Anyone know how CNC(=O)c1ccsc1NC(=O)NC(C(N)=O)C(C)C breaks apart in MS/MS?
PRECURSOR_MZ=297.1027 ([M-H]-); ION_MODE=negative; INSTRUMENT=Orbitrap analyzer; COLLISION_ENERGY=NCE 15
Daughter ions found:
121.040 <56.4>
141.066 <100.0>
155.028 <92.3>
297.102 <10.4>
